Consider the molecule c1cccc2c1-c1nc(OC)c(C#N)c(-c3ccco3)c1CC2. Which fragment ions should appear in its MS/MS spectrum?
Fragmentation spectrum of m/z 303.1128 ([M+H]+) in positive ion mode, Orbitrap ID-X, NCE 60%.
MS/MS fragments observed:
strong (>30%): 287.0809 260.0937 259.0856 242.0834 231.0908
